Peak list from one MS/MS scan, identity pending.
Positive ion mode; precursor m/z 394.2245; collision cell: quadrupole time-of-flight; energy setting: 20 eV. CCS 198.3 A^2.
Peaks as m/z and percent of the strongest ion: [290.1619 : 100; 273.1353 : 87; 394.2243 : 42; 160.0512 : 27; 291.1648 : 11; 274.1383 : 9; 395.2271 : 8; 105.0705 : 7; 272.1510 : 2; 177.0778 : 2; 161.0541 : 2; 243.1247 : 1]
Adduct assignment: [M+H]+
Give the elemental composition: C22H27N5O2
Compound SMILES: Cc1ccn2ncc(C(=O)NCC3(NC(C)c4ccccc4)CCOCC3)c2n1
